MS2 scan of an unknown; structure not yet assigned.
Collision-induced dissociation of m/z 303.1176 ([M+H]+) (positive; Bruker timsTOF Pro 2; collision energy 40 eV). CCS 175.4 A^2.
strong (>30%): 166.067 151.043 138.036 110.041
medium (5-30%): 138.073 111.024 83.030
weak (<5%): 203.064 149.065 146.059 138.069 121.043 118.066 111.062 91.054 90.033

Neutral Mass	302.1100
Formula	C13H19FN2O3S
Rdbe	5
Groups	amide; sulfonamide; benzene ring; aryl fluoride
Smiles	CCC(=O)Nc1ccc(F)c(S(=O)(=O)NC(C)(C)C)c1
